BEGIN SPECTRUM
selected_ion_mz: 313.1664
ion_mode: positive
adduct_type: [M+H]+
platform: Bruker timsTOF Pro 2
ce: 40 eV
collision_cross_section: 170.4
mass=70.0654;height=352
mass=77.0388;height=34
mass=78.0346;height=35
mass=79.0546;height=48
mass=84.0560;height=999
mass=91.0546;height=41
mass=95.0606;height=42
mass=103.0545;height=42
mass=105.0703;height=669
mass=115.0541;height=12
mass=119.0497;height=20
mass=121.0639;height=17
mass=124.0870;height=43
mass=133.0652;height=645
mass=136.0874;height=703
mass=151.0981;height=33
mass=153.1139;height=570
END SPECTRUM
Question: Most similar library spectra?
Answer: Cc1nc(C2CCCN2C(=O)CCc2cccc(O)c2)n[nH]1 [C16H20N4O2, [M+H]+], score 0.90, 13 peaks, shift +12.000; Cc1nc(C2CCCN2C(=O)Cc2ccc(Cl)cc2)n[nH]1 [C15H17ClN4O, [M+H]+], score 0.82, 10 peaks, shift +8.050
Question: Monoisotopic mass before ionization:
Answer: 312.1586
Question: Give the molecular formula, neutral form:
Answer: C17H20N4O2
Question: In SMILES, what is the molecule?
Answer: Cc1nc(C2CCCN2C(=O)C2COc3ccccc3C2)n[nH]1
